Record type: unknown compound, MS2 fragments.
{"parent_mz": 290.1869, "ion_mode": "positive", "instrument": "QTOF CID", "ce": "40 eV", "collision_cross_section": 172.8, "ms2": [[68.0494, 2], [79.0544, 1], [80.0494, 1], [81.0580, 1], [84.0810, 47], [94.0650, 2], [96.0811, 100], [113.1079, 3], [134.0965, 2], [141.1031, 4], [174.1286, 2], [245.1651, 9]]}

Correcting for [M+H]+, the parent compound comes out at 290.1869 - 1.0073 = 289.1796 Da.
Candidates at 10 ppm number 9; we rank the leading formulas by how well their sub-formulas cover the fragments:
C16H23N3O2 +2.1 ppm, 100%
C9H20FN9O +7.4 ppm, 100%
C13H24FN3O3 -1.9 ppm, 98%
Parsimony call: C16H23N3O2 (+2.1 ppm, RDBE 7) beats C9H20FN9O, which covers the fragments equally but needs more heteroatom kinds.
Fragments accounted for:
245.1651 C15H21N2O+, loss of formamide (or NH3 + CO) (CH3NO)
141.1031 C7H13N2O+, loss of C9H11NO
113.1079 C6H13N2+, loss of C10H11NO2
96.0811 C6H10N+, loss of C10H14N2O2
84.0810 C5H10N+, loss of C11H14N2O2; tetrahydropyridinium (piperidine type)
Substructures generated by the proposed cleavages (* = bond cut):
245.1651 *C1CCCCN1CC(=O)Nc1ccc(CC)cc1
141.1031 *CN1CCCCC1C(N)=O
96.0811 *CN1CCCCC1*
84.0810 *C1CCCCN1*
This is 1-{[(4-ethylphenyl)carbamoyl]methyl}piperidine-2-carboxamide (C16H23N3O2): CCc1ccc(NC(=O)CN2CCCCC2C(N)=O)cc1
